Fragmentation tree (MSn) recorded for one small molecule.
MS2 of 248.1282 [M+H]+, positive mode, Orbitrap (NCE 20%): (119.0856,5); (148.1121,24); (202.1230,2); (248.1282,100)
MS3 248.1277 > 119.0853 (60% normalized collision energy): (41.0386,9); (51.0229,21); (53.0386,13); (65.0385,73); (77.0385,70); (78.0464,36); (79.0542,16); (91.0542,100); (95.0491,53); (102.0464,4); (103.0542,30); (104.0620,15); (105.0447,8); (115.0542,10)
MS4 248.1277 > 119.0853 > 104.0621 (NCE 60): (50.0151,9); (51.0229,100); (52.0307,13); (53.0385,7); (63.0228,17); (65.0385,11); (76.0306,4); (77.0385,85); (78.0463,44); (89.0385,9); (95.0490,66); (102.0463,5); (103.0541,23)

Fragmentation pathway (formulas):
C14H18NO3+ -(C5H7NO3)-> C9H11+ -(CH3)-> C8H8+
Molecular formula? C14H17NO3. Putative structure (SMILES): Cc1cc(C)c(N2CC(C(=O)O)CC2=O)c(C)c1.
